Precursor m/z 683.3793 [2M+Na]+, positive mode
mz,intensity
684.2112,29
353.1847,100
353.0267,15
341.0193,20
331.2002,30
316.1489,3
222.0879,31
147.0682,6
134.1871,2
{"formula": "C19H26N2O3", "fragments": "353.1847 C19H26N2NaO3+", "instrument": "Bruker timsTOF Pro 2", "collision_energy": "20 eV", "ccs": "248.9"}
